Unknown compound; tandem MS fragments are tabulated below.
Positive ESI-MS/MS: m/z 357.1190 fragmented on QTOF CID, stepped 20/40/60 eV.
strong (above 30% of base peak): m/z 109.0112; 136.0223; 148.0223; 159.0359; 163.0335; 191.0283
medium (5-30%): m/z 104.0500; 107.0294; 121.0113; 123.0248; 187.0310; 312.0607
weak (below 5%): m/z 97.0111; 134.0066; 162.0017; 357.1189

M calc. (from [M+H]+): 357.1190 - 1.0073 = 356.1117 Da
100 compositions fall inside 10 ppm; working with C18H17FN4OS (+2.8 ppm; RDBE 12).
Explaining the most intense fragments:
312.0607 C16H11FN3OS+, loss of dimethylamine or ethylamine (C2H7N)
187.0310 C10H4FN2O+, loss of C8H14N2S
159.0359 C9H4FN2+, loss of C9H14N2OS
109.0112 C6H5S+, loss of C12H13FN4O
97.0111 C5H5S+, loss of C13H13FN4O
Fragment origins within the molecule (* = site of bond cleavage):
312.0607 *C(CNc1oc(-c2ccccc2F)nc1C#N)c1cccs1
187.0310 *c1oc(-c2ccccc2F)nc1C#N
109.0112 *CC(*)c1cccs1
97.0111 *C(*)c1cccs1
Identified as CN(C)C(CNc1oc(-c2ccccc2F)nc1C#N)c1cccs1 (molecular formula C18H17FN4OS).
Stereochemistry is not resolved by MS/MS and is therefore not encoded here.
